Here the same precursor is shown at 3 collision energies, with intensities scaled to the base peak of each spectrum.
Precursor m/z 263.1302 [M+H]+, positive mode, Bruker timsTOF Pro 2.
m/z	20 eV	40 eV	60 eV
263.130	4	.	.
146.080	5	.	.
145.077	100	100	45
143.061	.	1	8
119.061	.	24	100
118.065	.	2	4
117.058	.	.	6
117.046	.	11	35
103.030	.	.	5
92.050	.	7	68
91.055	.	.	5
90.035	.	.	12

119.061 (C7H7N2+) becomes the base peak at high energy, while 145.077 (C9H9N2+) holds that role at low energy.
Fragments: 145.077 C9H9N2+; 119.061 C7H7N2+; 117.046 C7H5N2+; 92.050 C6H6N+; 90.035 C6H4N+
Formula: C16H14N4
Name: 3-[({5-methylimidazo[1,2-a]pyridin-2-yl}methyl)amino]benzonitrile
Smiles: Cc1cccc2nc(CNc3cccc(C#N)c3)cn12
